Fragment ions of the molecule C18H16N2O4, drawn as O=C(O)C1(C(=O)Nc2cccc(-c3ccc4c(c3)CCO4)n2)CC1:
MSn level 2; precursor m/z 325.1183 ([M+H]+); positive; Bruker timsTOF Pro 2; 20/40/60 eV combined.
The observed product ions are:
239.082 100
325.119 78
196.077 34
213.103 13
167.074 7
141.071 7
CCS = 177.2
